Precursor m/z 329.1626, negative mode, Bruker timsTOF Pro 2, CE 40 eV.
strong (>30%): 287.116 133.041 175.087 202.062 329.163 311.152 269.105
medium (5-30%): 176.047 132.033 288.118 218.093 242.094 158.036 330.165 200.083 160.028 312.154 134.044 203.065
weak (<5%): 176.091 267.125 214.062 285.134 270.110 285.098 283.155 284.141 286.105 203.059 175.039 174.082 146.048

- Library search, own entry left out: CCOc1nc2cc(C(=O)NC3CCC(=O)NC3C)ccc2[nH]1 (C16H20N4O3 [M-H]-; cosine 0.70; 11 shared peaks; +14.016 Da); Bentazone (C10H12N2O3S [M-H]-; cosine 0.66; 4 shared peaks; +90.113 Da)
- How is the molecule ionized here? [M-H]-
- Neutral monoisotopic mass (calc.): 330.1692
- Molecular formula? C17H22N4O3
- Neutral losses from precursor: H2O (water) to 311.152, C3H6 (propene) to 287.116
- Elucidated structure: CC(C)n1c(=O)[nH]c2ccc(C(=O)NC3CCC(C(N)=O)C3)cc21
